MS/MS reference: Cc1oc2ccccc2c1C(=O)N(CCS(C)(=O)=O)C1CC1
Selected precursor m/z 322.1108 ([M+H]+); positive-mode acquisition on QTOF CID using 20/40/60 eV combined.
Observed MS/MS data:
77.0393 (5, C6H5+), 103.0547 (12, C8H7+), 131.0497 (4, C9H7O+), 159.0446 (100, C10H7O2+)
Collision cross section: 168.1
